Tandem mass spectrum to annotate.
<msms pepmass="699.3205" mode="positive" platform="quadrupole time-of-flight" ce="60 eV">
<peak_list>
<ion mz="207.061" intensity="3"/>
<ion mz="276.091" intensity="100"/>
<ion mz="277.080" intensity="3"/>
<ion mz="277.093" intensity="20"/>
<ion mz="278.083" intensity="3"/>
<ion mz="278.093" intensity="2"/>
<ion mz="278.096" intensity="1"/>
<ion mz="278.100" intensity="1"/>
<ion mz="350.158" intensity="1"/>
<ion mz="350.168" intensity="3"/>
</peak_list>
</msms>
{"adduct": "[2M+H]+", "formula": "C16H23N5O2S", "groups": "sulfone; pyridine; piperidine", "smiles": "c1ncn(C2CCN(c3ccc(S(=O)(=O)C(C)(C)C)nc3)CC2)n1", "name": "2-(2-methylpropane-2-sulfonyl)-5-[4-(1H-1,2,4-triazol-1-yl)piperidin-1-yl]pyridine"}
